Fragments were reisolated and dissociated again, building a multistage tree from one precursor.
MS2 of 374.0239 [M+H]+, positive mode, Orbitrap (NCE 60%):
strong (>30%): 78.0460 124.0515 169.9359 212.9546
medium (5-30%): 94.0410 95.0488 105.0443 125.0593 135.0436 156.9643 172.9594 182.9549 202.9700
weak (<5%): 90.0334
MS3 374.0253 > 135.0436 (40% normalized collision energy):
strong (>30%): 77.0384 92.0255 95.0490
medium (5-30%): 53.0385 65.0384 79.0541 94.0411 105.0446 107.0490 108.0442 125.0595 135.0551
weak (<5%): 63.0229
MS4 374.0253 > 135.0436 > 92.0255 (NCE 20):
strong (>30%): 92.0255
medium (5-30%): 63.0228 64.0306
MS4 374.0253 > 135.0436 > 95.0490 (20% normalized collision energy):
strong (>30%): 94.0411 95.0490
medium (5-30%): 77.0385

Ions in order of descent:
C15H13BrN5O2+ -(C7H6BrN5)-> C8H7O2+ -(C2H3O)-> C6H4O+
C15H13BrN5O2+ -(C7H6BrN5)-> C8H7O2+ -(C2O)-> C6H7O+
{"formula": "C15H12BrN5O2", "smiles": "COc1ccc(Br)c(C(=O)Nc2cccc(-c3nn[nH]n3)c2)c1", "name": "2-bromo-5-methoxy-N-[3-(1H-1,2,3,4-tetrazol-5-yl)phenyl]benzamide"}
